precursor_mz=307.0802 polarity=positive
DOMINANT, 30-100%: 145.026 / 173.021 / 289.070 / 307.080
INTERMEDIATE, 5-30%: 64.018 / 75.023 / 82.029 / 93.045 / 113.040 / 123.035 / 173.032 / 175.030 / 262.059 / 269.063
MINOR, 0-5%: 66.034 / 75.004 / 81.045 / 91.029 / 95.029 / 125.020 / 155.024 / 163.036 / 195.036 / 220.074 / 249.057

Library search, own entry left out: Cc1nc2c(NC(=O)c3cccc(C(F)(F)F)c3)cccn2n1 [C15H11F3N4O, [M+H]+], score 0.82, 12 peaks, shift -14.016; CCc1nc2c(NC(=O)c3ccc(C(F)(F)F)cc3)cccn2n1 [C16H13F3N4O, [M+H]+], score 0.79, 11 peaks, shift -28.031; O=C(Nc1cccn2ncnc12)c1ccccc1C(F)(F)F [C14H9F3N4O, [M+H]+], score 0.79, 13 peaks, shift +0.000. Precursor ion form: [M+H]+. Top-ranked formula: C14H9F3N4O. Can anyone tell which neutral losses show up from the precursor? H2O (water) to 289.070. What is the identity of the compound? N-{[1,2,4]TRIAZOLO[4,3-A]PYRIDIN-8-YL}-3-(TRIFLUOROMETHYL)BENZAMIDE. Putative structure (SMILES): C(=O)(Nc1cccn2cnnc12)c1cccc(C(F)(F)F)c1. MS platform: Orbitrap ID-X, MSn scans merged into one pseudo-MS2. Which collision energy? merged NCE 20/30/40/45/60.
